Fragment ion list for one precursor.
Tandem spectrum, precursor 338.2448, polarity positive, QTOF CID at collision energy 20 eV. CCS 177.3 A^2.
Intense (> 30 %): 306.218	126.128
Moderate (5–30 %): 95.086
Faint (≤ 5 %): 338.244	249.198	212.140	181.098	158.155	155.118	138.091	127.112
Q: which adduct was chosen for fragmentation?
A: [M+H]+
Q: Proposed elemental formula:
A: C18H31N3O3
Q: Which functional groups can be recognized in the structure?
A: methoxy; urea
Q: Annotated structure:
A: C(=O)(NC(C)Cc1c(C)noc1C)N(C)C1CC(C)(OC)C1(C)C
